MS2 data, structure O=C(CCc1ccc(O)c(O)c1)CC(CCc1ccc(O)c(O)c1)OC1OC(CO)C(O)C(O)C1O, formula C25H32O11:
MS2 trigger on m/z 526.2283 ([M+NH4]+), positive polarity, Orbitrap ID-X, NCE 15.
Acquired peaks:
productMz = [149.0599, 163.0756, 165.0547, 311.1282, 329.1388, 347.1492];
i = [7, 19, 3, 2, 100, 24];
ann = ["C9H9O2+", "C10H11O2+", "C9H9O3+", "C19H19O4+", "C19H21O5+", "C19H23O6+"]
